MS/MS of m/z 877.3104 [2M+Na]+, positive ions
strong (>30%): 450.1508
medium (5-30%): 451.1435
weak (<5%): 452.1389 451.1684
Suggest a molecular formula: C19H29N3O4S2. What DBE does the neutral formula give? 7. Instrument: Bruker timsTOF Pro 2. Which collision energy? 40 eV. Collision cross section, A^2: 279.1.
